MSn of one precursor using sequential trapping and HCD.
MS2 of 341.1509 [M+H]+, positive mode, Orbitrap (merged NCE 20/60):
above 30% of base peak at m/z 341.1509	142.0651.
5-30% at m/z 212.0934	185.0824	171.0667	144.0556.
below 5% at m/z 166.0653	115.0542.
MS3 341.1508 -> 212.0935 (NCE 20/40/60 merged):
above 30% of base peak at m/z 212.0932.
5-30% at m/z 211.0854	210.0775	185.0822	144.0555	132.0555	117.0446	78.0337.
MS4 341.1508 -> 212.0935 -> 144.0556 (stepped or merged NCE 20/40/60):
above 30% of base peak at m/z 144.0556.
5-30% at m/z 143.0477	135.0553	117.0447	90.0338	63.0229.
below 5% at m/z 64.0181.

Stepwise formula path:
C20H17N6+ -(C9H7N)-> C11H10N5+
1. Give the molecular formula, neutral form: C20H16N6
2. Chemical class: Quinolines and derivatives
3. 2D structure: Cn1cc(-c2ccc3ncc(Cc4ccc5ncccc5c4)n3n2)cn1
4. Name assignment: NVP-BVU972
